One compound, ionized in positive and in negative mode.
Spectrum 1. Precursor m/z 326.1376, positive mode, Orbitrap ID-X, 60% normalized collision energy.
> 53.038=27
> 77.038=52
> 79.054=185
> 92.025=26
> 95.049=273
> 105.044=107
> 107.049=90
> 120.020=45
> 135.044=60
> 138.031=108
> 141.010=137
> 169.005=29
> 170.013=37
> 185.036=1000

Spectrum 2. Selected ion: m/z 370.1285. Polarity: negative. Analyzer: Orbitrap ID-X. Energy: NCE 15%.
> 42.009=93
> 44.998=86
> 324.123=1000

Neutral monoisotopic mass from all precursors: 325.1303 from 326.1376 as [M+H]+; 325.1303 from 370.1285 as [M+HCOO]-.
{"formula": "C14H20ClN5O2", "fragments": "from the [M+H]+ precursor, 185.036 C9H10ClO2+; 141.010 C7H6ClO+; 135.044 C8H7O2+; 107.049 C7H7O+; 77.038 C6H5+", "name": "1-butyl-N-(3-chloro-4,5-dimethoxybenzyl)-1H-tetrazol-5-amine", "smiles": "CCCCn1nnnc1NCc1cc(Cl)c(OC)c(OC)c1"}
